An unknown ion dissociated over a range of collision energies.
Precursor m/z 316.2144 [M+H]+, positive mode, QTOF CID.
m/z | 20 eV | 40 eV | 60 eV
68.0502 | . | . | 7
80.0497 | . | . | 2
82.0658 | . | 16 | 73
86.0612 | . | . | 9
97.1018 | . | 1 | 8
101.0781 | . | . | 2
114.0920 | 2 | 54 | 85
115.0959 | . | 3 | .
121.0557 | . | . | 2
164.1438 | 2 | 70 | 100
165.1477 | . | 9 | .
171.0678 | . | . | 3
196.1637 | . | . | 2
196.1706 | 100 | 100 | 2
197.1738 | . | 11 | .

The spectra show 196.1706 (C12H22NO+) as the strongest signal at low energy, with 164.1438 (C11H18N+) taking its place at high energy.
- Annotate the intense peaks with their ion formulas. 196.1706 C12H22NO+, 164.1438 C11H18N+, 114.0920 C6H12NO+, 82.0658 C5H8N+
- So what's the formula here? C17H25N5O
- Structure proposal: COC1CC(c2nnc3cnccn23)N(CCC2CCCC2)C1
- State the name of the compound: (2S,4R)-1-(2-cyclopentylethyl)-4-methoxy-2-{[1,2,4]triazolo[4,3-a]pyrazin-3-yl}pyrrolidine
